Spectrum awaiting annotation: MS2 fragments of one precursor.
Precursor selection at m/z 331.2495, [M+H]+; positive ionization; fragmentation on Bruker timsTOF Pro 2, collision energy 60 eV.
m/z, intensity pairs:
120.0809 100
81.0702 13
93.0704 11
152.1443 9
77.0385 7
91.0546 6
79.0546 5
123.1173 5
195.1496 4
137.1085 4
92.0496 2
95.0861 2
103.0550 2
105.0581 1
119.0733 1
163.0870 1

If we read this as [M+H]+, the neutral should be 331.2495 - 1.0073 = 330.2422 Da.
Formula: C19H30N4O, +0.8 ppm, RDBE 7 (one of 11 candidates at 10 ppm).
Interpretation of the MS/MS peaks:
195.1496 C11H19N2O+, loss of C8H12N2
152.1443 C10H18N+, loss of C9H13N3O
123.1173 C9H15+, loss of C10H16N4O
120.0809 C8H10N+, loss of C11H21N3O
93.0704 C7H9+, loss of C12H22N4O
91.0546 C7H7+, loss of C12H24N4O
81.0702 C6H9+, loss of C13H22N4O
79.0546 C6H7+, loss of C13H24N4O
77.0385 C6H5+, loss of C13H26N4O
Hit: 1-{3-azaspiro[5.5]undecan-7-yl}-3-[(5,6-dimethylpyridin-2-yl)methyl]urea, C19H30N4O, C12(CCCCC1NC(=O)NCc1ccc(C)c(C)n1)CCNCC2
